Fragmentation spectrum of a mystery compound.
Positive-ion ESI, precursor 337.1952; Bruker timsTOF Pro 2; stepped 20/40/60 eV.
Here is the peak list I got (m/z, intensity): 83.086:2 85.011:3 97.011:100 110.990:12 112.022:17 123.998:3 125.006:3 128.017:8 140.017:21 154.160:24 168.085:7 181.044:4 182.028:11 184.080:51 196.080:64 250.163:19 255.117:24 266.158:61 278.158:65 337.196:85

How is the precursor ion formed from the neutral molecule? [M+H]+
Enter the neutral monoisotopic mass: 336.1871
Annotate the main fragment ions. 278.158 C16H24NOS+; 266.158 C15H24NOS+; 255.117 C12H19N2O2S+; 196.080 C10H14NOS+; 184.080 C9H14NOS+; 154.160 C10H20N+; 140.017 C6H6NOS+; 97.011 C5H5S+
Mass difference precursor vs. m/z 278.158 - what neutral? C2H5NO
Elemental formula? C18H28N2O2S
Calc. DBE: 6
Substructures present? amide, thiophene
Inferred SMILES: CC(=O)NCc1ccc(C(=O)N(CC(C)C)C2CCCCC2)s1
State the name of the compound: N-cyclohexyl-5-(acetamidomethyl)-N-(2-methylpropyl)thiophene-2-carboxamide
